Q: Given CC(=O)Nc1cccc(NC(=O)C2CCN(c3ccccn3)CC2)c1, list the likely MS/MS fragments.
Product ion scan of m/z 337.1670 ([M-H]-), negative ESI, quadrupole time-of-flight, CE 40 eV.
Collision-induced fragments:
m/z: 93.0465,107.0615,133.0414,149.0718,159.0917,175.0510,187.0906,295.1562,337.1677
Abund: 154,859,197,1000,86,486,42,200,297
